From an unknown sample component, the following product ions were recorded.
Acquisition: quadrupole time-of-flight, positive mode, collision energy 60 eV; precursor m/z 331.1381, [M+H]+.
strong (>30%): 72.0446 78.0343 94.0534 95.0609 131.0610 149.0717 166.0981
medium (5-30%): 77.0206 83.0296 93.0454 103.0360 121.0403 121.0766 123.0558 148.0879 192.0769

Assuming [M+H]+, what neutral mass results? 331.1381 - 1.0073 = 330.1308 Da.
10 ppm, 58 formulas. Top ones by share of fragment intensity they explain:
C15H21F2N2O2P -0.1 ppm, 100%
C14H17F3N4O2 +1.4 ppm, 100%
C12H14N10O2 +2.1 ppm, 97%
C14H20F2N4OS -5.3 ppm, 100%
Parsimony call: C14H17F3N4O2 (+1.4 ppm, RDBE 7) beats C15H21F2N2O2P, which covers the fragments equally but needs more heteroatom kinds.
Main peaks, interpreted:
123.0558 C6H7N2O+, loss of C8H11F3N2O
103.0360 C5H5F2+, loss of C9H13FN4O2
95.0609 C5H7N2+, loss of C9H11F3N2O2
78.0343 C5H4N+, loss of C9H14F3N3O2
72.0446 C3H6NO+, loss of C11H12F3N3O
Which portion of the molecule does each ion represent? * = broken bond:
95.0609 *Nc1cc(*)ccn1
78.0343 *c1ccnc(*)c1
72.0446 *C(=O)N(C)C
Result: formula C14H17F3N4O2, SMILES CN(C)C(=O)c1ccnc(NC(=O)NCC2CC2C(F)(F)F)c1
